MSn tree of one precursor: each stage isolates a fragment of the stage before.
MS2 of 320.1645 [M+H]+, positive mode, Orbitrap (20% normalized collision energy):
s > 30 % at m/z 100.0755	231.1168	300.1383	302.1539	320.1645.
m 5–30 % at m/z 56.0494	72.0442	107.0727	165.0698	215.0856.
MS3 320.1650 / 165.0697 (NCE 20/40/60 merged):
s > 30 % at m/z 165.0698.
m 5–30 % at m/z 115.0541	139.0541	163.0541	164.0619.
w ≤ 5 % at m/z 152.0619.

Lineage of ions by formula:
C21H22NO2+, minus C8H13NO2 gives C13H9+
What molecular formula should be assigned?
C21H21NO2
Proposed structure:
OC1(CC#CCN2CCOCC2)c2ccccc2-c2ccccc21
Can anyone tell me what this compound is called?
9-[4-(4-morpholinyl)-2-butynyl]-9H-fluoren-9-ol
